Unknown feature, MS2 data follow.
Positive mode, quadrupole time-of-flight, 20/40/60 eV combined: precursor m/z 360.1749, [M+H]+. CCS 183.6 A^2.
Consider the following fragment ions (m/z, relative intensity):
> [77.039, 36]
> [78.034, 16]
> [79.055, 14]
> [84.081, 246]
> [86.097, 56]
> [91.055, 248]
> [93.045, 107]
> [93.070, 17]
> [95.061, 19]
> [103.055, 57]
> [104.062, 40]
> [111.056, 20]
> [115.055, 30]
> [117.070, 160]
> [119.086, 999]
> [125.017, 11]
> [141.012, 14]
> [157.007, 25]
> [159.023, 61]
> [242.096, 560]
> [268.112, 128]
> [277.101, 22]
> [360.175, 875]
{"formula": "C19H25N3O2S", "name": "N-[1-(2-methylphenyl)ethyl]-3-(piperidine-1-sulfonyl)pyridin-2-amine", "smiles": "Cc1ccccc1C(C)Nc1ncccc1S(=O)(=O)N1CCCCC1"}
